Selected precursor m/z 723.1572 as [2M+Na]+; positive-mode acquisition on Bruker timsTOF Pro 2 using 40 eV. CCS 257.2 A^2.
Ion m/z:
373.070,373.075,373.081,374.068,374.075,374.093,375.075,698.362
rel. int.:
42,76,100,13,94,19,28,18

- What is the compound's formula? C18H14N4O2S
